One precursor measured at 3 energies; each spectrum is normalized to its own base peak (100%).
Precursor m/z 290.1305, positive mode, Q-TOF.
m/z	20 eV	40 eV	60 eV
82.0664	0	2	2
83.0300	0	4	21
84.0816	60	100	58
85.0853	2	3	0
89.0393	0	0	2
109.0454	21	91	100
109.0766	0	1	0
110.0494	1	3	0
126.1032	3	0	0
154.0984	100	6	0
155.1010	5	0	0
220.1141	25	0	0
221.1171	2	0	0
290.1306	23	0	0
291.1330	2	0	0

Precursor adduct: [M+H]+
Which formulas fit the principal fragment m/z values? 220.1141 C13H15FNO+; 109.0454 C7H6F+; 84.0816 C5H10N+
Chemical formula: C15H16FN3O2
SMILES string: O=C(Cc1cccc(F)c1)N1CCCCC1c1ncon1
